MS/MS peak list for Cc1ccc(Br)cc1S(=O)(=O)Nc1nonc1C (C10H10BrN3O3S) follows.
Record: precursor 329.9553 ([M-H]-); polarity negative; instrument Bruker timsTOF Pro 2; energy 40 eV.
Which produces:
78.9192 : 100% (Br-); 168.9665 : 21% (C7H6Br-); 232.9273 : 72% (C7H6BrO2S-); 234.9308 : 5% (C6H6BrNO2S-); 248.9213 : 5%; 272.9333 : 6%
CCS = 159.0
